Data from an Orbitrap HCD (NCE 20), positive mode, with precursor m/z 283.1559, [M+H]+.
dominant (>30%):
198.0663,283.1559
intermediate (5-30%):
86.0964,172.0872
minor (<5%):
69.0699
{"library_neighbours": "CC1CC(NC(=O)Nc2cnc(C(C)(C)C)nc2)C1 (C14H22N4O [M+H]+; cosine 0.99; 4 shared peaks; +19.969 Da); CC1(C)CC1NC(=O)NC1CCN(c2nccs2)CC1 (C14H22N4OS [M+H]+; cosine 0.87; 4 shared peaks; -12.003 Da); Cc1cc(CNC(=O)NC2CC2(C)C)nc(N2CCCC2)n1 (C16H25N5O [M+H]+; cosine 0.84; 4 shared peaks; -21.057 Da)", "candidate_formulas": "C16H18N4O (+2.0 ppm), C13H19FN4O2 (-2.1 ppm), C8H22N6O3S (+4.3 ppm); 9 CHNOPSFCl formulas within 5 ppm", "formula": "C16H18N4O", "fragments": "198.0663 C11H8N3O+, 172.0872 C10H10N3+, 86.0964 C5H12N+", "smiles": "CC1(NC(=O)Nc2cnc(-c3ccccc3)nc2)CCC1"}
